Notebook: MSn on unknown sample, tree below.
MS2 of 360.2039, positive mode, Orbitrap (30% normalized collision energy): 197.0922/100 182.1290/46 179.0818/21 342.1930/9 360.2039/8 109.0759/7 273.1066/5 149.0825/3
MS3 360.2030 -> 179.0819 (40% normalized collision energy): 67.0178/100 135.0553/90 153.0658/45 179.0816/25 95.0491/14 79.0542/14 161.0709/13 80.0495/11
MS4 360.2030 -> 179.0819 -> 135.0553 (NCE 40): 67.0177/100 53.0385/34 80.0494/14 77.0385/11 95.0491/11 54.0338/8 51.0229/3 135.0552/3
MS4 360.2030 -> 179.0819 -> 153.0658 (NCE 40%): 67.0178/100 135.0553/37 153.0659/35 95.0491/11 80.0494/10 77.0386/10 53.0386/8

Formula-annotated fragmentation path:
C18H26N5O3+ -(C9H15N3O)-> C9H11N2O2+ -(C2H4O)-> C7H7N2O+
C18H26N5O3+ -(C9H15N3O)-> C9H11N2O2+ -(C2H2)-> C7H9N2O2+
Question: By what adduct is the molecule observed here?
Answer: [M+H]+
Question: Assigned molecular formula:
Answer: C18H25N5O3
Question: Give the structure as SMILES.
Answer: Cc1noc(C2(C)CCN(C(=O)c3n[nH]c4c3CC(C)OC4C)CC2)n1
